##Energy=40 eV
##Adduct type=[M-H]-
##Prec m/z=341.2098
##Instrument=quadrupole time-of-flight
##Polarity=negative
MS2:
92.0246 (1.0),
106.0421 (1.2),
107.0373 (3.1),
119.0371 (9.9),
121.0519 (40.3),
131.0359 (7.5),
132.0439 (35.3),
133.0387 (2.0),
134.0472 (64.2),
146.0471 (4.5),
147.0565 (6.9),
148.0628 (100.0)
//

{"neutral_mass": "342.2168", "formula": "C18H26N6O", "fragments": "148.0628 C6H6N5-, 134.0472 C5H4N5-, 131.0359 C6H3N4-, 121.0519 C5H5N4-, 119.0371 C5H3N4-", "diagnostic_ions": "134.0472 = deprotonated adenine", "rdbe": "9", "smiles": "C12CCC(CCNC(=O)Cn3cnc4c(N)ncnc43)C(C1)C2(C)C"}
